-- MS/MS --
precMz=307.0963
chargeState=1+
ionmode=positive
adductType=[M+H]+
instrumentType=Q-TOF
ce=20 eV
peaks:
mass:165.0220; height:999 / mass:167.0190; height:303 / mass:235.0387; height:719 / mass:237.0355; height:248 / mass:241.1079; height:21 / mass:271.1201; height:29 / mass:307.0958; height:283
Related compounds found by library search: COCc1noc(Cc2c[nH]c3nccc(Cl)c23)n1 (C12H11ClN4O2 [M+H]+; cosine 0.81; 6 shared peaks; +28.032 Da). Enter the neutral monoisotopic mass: 306.0884. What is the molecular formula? C14H15ClN4O2. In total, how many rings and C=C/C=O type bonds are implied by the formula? 9. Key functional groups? methoxy; pyridine; aryl chloride. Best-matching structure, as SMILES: COC(C)(C)c1noc(Cc2c[nH]c3nccc(Cl)c23)n1.
